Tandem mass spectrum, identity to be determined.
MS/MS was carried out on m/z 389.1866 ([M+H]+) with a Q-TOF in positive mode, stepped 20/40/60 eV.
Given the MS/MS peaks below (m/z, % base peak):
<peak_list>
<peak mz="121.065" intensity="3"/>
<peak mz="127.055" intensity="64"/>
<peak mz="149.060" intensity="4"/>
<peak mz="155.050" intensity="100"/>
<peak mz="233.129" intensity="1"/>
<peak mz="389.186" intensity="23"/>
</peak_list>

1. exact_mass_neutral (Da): 388.1787
2. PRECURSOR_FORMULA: C24H25N2O3+
3. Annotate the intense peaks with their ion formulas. 155.050 C11H7O+; 149.060 C9H9O2+; 127.055 C10H7+; 121.065 C8H9O+
4. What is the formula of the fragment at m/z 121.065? C8H9O+
5. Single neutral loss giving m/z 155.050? C13H18N2O2
6. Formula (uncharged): C24H24N2O3
7. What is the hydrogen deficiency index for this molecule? 14
8. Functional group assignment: ester; amide; methoxy; tertiary amine; benzene ring; piperazine
9. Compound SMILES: C1CN(C(=O)c2ccc3ccccc3c2)CCN1Cc1ccc(C(=O)OC)cc1
